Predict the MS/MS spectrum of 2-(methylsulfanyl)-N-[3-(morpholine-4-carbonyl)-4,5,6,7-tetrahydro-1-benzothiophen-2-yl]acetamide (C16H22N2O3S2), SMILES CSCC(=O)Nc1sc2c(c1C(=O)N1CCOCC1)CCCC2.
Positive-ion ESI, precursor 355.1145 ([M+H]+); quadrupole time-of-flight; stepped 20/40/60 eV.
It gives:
Major, > 30 %: m/z 88.0758, 192.0487, 268.0465
Moderate, 5–30 %: m/z 194.0457, 220.0434, 270.0422
Minor, ≤ 5 %: m/z 122.0066, 135.0268, 163.0218, 164.0174, 180.0488, 222.0417
